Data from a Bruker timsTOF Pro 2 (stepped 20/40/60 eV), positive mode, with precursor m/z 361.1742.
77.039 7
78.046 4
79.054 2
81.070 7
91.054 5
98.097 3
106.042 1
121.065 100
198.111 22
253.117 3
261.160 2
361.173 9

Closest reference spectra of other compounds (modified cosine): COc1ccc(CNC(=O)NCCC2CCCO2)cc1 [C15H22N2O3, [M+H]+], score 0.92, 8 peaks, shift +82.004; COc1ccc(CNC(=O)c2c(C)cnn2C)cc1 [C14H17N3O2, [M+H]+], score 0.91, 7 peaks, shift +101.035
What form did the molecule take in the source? [M+H]+
Mass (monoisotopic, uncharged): 360.1661
Which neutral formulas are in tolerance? C17H23F3N2O3 (+2.3 ppm), C12H26F2N4O4S (+7.3 ppm), C15H31F2O3PS (-8.4 ppm); 69 CHNOPSFCl formulas within 10 ppm
State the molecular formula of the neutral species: C17H23F3N2O3
Identify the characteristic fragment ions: 121.065 = methoxybenzyl; 91.054 = benzyl/tropylium; 77.039 = phenyl
Deduced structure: c1cc(OC)ccc1CNC(=O)NC1CCCC(OCC(F)(F)F)C1
Name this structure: 3-[(4-methoxyphenyl)methyl]-1-[3-(2,2,2-trifluoroethoxy)cyclohexyl]urea
